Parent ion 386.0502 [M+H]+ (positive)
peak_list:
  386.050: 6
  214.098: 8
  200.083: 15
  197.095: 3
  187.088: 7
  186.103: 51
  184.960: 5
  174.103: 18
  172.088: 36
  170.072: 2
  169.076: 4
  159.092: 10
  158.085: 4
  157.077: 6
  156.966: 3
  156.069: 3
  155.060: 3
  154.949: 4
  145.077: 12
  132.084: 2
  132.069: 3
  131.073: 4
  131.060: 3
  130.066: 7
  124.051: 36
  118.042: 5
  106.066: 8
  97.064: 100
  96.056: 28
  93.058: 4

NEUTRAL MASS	385.0426
FORMULA	C18H16BrN3O2
SMILES	c1(OCC(=O)Nc2c(C)cnn2-c2ccccc2)ccc(Br)cc1
NAME	2-(4-bromophenoxy)-N-(4-methyl-1-phenyl-1H-pyrazol-5-yl)acetamide
INSTRUMENT	Bruker timsTOF Pro 2
COLLISION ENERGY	40 eV
CCS	179.1
